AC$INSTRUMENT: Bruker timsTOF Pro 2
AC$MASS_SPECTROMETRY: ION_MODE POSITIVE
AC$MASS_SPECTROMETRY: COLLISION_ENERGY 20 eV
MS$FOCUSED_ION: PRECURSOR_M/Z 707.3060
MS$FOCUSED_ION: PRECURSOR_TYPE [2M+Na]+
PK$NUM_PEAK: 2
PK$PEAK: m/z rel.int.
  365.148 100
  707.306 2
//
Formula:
C19H22N2O4
Assigned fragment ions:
365.148 C19H22N2NaO4+
